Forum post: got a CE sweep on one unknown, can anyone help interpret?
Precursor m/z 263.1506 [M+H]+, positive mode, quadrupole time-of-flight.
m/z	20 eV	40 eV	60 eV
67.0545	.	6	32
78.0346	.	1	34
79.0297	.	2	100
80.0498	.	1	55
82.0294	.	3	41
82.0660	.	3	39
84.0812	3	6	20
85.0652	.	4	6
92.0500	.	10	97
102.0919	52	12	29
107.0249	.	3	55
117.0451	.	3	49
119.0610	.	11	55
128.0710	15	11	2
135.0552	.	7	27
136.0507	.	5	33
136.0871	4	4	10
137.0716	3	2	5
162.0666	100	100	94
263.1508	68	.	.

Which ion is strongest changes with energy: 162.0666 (C8H8N3O+) at the low end, 79.0297 (C4H3N2+) at the high end.
Major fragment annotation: 162.0666 C8H8N3O+, 136.0871 C7H10N3+, 136.0507 C6H6N3O+, 128.0710 C6H10NO2+, 119.0610 C7H7N2+, 117.0451 C7H5N2+, 107.0249 C5H3N2O+, 102.0919 C5H12NO+
Write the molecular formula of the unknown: C13H18N4O2
Molecular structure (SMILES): O=C(Nc1ccc(C2CC2)nn1)N1CCC(CO)C1
